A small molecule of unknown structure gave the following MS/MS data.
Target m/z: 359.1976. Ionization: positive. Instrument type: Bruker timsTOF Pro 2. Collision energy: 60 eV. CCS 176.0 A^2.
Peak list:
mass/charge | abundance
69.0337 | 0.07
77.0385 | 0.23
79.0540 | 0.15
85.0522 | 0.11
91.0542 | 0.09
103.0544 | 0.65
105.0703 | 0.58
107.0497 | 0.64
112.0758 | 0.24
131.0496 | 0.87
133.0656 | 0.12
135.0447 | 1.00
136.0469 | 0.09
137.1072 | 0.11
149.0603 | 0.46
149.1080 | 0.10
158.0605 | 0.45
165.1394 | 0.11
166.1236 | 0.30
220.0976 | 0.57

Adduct [M+H]+ -> M = 359.1976 - 1.0073 = 358.1903 Da
Only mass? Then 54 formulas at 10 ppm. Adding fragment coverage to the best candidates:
C13H26N8O2S +1.1 ppm, 92%
C20H26N2O4 +3.0 ppm, 99%
C14H27N6O3P +5.9 ppm, 93%
C15H24F2N6O2 -7.1 ppm, 92%
C13H23FN8O3 +7.3 ppm, 93%
Final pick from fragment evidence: C20H26N2O4, at +3.0 ppm, RDBE 9.
Fragments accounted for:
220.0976 C12H14NO3+, loss of C8H13NO
166.1236 C10H16NO+, loss of C10H11NO3
158.0605 C10H8NO+, loss of C10H19NO3
149.0603 C9H9O2+, loss of C11H18N2O2
135.0447 C8H7O2+, loss of C12H20N2O2
131.0496 C9H7O+, loss of C11H20N2O3
107.0497 C7H7O+, loss of C13H20N2O3
105.0703 C8H9+, loss of C12H18N2O4
103.0544 C8H7+, loss of C12H20N2O4
Everything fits CC1(C)CN(C(=O)C2CC2)CCN1C(=O)CCc1ccc(C(=O)O)cc1, a C20H26N2O4 molecule.
